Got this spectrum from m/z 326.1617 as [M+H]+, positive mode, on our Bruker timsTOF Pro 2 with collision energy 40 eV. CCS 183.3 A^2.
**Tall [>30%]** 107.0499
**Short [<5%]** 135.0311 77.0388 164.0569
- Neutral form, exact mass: 325.1539
- Formula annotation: C17H19N5O2
- Peak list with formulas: 135.0311 C5H3N4O+; 107.0499 C7H7O+; 77.0388 C6H5+
- Compound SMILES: O=c1nc(NCc2ccc(OC3CCCC3)cc2)[nH]c2[nH]ncc12
